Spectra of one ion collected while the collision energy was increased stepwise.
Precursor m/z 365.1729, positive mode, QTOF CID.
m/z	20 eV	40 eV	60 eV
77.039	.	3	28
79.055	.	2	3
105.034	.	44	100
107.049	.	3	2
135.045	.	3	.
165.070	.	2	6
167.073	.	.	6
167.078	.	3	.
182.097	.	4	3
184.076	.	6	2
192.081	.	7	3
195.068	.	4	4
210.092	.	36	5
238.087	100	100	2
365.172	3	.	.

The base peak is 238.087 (C15H12NO2+) when the collision energy is low and 105.034 (C7H5O+) when it is high.
Precursor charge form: [M+H]+
MS2 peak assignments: 238.087 C15H12NO2+, 210.092 C14H12NO+, 105.034 C7H5O+, 77.039 C6H5+
Which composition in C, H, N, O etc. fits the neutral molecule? C19H20N6O2
SMILES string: Cc1ccc(C(=O)NC(C)c2nnnn2C)cc1NC(=O)c1ccccc1
